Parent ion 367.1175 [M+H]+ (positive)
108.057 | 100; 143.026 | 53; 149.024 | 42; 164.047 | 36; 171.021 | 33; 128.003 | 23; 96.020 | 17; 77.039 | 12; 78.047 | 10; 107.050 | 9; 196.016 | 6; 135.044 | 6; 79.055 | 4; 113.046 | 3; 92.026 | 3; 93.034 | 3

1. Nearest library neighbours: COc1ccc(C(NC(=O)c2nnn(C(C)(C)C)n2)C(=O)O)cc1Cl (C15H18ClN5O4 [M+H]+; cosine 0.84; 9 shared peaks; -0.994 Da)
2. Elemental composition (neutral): C16H19ClN4O4
3. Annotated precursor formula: C16H20ClN4O4+
4. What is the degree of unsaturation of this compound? 9
5. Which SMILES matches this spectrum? COc1ccc(C(NC(=O)c2ncn(C(C)(C)C)n2)C(=O)O)cc1Cl
6. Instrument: Bruker timsTOF Pro 2
7. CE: 60 eV
8. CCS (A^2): 196.1
